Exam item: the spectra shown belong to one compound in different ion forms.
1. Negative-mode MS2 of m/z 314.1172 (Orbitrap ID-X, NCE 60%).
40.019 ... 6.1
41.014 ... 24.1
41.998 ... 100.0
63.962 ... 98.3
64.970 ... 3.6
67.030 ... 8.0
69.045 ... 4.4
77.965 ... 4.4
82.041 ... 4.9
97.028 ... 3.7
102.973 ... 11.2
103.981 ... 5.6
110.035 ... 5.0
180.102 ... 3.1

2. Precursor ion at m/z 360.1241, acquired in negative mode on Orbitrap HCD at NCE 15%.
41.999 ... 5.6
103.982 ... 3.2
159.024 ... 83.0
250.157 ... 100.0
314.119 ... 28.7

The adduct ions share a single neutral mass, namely 315.1245 from 314.1172 as [M-H]-, 315.1259 from 360.1241 as [M+HCOO]-.
Question: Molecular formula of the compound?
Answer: C13H21N3O4S
Question: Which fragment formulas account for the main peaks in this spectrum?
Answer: from the [M+HCOO]- precursor, 314.119 C13H20N3O4S-; 103.982 C2H2NO2S-
Question: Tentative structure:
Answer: CC1CCC(O)(c2nc(CS(=O)(=O)NC3CC3)no2)CC1
